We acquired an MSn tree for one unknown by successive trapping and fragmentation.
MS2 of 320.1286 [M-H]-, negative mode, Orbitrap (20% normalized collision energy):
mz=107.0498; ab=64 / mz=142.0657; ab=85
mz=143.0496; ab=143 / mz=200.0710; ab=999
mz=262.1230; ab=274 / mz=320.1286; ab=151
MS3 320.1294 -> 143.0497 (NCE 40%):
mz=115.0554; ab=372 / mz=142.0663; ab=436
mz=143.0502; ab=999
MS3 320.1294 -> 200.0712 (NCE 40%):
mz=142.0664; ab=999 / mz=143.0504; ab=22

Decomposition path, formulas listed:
C20H18NO3- -(C10H11NO2)-> C10H7O-
C20H18NO3- -(C8H8O)-> C12H10NO2-
Which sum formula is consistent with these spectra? C20H19NO3
Which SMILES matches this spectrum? O=C(COc1ccc2ccccc2c1)NCCc1cccc(O)c1
